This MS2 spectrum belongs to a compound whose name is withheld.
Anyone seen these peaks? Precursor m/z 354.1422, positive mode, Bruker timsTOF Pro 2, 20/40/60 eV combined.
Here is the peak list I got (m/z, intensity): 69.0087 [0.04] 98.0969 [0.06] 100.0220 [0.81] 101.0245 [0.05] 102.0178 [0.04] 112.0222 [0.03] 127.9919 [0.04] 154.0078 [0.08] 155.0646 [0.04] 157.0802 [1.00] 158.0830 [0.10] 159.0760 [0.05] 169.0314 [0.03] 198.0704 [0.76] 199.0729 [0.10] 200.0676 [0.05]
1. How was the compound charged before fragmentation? [M+H]+
2. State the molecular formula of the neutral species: C15H23N5OS2
3. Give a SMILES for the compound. n1ccsc1CCN(CC)C(=O)Nc1nnc(C(CC)CC)s1
